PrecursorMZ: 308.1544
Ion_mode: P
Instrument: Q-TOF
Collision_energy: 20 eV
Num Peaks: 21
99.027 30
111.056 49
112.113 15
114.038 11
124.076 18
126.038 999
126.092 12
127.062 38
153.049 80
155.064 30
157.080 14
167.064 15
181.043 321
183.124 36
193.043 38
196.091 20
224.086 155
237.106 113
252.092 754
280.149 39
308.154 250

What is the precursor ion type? [M+H]+
MONOISOTOPIC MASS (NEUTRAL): 307.1467
What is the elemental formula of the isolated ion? C14H22N5OS+
Formula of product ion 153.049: C7H9N2S+
Name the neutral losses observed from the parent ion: C4H8 (butene) to 252.092
Anyone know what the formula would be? C14H21N5OS
What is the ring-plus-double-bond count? 7
Anyone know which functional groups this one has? amide; thiazole
Enter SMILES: CCc1cnc(CN(C)C(=O)c2cn(C(C)(C)C)nn2)s1
